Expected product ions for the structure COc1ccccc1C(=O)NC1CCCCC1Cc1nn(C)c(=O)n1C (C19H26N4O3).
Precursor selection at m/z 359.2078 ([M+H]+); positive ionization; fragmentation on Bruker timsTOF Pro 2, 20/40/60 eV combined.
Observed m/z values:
strong (>30%): 135.045 [C8H7O2+] 359.208 [C19H27N4O3+]
medium (5-30%): 208.145 [C11H18N3O+] 77.039 [C6H5+]
weak (<5%): 126.067 [C5H8N3O+] 92.026
Collision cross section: 188.0
